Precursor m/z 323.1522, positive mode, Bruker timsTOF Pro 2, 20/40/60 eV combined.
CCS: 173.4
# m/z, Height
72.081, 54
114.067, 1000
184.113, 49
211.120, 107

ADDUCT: [M+H]+
FORMULA: C15H19FN4O3
RDBE: 8
SMILES: CCC(CNC(=O)NCc1noc(C)n1)Oc1cccc(F)c1
